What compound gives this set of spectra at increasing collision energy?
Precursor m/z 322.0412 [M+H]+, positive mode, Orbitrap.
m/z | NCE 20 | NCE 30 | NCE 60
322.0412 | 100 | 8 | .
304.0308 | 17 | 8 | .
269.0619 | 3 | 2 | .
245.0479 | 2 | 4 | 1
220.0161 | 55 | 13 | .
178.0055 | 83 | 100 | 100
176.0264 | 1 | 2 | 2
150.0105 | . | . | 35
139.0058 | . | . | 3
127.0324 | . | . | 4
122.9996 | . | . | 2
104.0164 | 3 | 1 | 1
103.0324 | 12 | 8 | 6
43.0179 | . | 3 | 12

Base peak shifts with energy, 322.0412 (C14H13ClN3O2S+) first, then 178.0055 (C9H5ClNO+) at the top of the ramp.
Fragments: 304.0308 C14H11ClN3OS+; 220.0161 C11H7ClNO2+; 178.0055 C9H5ClNO+; 150.0105 C8H5ClN+; 103.0324 C3H7N2S+
Formula: C14H12ClN3O2S
Smiles: Cc1onc(-c2ccccc2Cl)c1C(=O)NC1=NCCS1
Name: 3-(2-chlorophenyl)-N-(4,5-dihydro-1,3-thiazol-2-yl)-5-methyl-1,2-oxazole-4-carboxamide
